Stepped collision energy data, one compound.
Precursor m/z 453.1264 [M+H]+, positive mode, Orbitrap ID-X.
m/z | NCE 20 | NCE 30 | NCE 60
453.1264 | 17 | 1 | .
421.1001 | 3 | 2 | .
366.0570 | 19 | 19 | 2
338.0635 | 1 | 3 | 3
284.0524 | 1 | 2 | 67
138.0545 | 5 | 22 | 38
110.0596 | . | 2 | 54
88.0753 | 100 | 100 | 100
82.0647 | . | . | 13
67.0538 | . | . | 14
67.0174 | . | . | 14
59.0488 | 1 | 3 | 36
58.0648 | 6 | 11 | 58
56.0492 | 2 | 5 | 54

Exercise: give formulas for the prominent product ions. 366.0570 C15H16N3O4S2+; 284.0524 C11H14N3O2S2+; 138.0545 C7H8NO2+; 110.0596 C6H8NO+; 88.0753 C4H10NO+; 82.0647 C5H8N+; 67.0174 C4H3O+; 59.0488 C3H7O+
Give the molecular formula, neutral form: C19H24N4O5S2
Inferred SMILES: COCCN1CC(C(=O)Nc2nc3ccc(S(=O)(=O)N4CCCC4)cc3s2)CC1=O
